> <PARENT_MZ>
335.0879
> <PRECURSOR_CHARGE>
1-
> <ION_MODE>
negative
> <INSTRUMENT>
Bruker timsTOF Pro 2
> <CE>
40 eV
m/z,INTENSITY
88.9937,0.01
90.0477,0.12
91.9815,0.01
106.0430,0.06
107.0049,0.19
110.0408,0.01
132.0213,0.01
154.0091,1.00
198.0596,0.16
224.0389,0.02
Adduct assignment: [M-H]-. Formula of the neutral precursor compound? C16H17FN2O3S. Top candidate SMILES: CCNS(=O)(=O)c1ccc(CC(=O)Nc2cccc(F)c2)cc1.
